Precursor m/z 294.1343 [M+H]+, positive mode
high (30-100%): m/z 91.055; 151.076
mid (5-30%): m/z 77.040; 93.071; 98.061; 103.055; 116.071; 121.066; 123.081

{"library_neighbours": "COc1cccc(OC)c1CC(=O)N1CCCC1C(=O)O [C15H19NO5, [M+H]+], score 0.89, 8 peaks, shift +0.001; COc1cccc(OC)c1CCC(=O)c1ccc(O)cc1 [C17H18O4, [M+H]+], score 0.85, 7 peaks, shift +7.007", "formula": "C15H19NO5", "fragments": "151.076 C9H11O2+, 121.066 C8H9O+, 98.061 C5H8NO+, 93.071 C7H9+, 91.055 C7H7+", "diagnostic_ions": "91.055 = benzyl/tropylium; 77.040 = phenyl", "smiles": "COc1cccc(OC)c1CC(=O)N1CCC(C(=O)O)C1", "name": "1-[2-(2,6-dimethoxyphenyl)acetyl]pyrrolidine-3-carboxylic acid", "instrument": "Bruker timsTOF Pro 2", "collision_energy": "40 eV", "ccs": "163.9"}
